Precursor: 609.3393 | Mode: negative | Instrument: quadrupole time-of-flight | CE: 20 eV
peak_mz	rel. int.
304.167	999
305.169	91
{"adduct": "[2M-H]-", "neutral_mass": "305.1739", "formula": "C16H23N3O3", "fragments": "304.167 C16H22N3O3-"}
